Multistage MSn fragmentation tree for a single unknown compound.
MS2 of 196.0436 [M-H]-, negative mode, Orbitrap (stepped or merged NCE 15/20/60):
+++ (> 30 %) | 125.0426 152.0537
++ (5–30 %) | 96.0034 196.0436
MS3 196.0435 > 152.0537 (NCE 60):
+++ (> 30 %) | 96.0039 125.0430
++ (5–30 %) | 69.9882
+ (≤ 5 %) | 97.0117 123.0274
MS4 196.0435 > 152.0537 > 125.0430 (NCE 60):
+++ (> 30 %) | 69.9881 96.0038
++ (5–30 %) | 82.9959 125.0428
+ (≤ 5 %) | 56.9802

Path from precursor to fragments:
C9H10NO2S- -(CO2)-> C8H10NS- -(CHN)-> C7H9S-
{"formula": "C9H11NO2S", "smiles": "C(=O)(O)c1scnc1C1CCCC1", "name": "4-cyclopentyl-1,3-thiazole-5-carboxylic acid"}
